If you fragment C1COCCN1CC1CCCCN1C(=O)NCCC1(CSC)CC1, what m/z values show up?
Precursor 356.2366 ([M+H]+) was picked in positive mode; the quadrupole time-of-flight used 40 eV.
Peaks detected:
s > 30 %	98.0970, 129.0737, 185.1653
m 5–30 %	81.0706, 153.1027, 211.1446, 269.1690
w ≤ 5 %	79.0549, 183.1496
